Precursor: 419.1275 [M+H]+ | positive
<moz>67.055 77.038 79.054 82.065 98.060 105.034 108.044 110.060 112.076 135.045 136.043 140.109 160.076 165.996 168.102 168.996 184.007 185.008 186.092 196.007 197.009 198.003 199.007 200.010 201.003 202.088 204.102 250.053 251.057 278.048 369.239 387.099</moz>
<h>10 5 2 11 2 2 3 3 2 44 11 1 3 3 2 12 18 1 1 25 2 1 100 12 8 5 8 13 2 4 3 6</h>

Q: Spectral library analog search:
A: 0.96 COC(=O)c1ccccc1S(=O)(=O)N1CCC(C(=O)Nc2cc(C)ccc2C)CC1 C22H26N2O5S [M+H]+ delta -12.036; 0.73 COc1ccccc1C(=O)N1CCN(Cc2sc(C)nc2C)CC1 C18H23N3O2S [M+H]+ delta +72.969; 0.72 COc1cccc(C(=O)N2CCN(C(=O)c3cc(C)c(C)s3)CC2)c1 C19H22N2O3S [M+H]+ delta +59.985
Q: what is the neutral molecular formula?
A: C20H22N2O6S
Q: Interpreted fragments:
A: 199.007 C8H7O4S+, 196.007 C8H6NO3S+, 135.045 C8H7O2+
Q: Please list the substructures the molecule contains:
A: ester, amide, phenol, methoxy, sulfonamide, benzene ring, piperidine
Q: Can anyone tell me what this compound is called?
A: methyl 2-({4-[(3-hydroxyphenyl)carbamoyl]piperidin-1-yl}sulfonyl)benzoate
Q: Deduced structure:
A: COC(=O)c1ccccc1S(=O)(=O)N1CCC(C(=O)Nc2cccc(O)c2)CC1
Q: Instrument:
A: Bruker timsTOF Pro 2
Q: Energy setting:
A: 40 eV
Q: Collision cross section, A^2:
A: 194.0
